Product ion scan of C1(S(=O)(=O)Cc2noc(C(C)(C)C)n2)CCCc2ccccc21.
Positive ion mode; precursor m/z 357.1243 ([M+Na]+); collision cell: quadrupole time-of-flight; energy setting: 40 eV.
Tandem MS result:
m/z | 91.055 | 129.072 | 131.086 | 161.098 | 163.083
Abund | 9 | 5 | 100 | 3 | 7
label | C7H7+ | - | C10H11+ | - | C7H12N2NaO+
CCS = 187.9
